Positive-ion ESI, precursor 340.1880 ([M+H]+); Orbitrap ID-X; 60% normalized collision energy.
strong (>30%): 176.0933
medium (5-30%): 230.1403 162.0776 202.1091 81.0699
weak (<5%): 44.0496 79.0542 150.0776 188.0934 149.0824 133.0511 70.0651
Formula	C17H21N7O
Smiles	Cc1cnc(OCC2CCCN(c3ncnc4c3cnn4C)C2)nc1
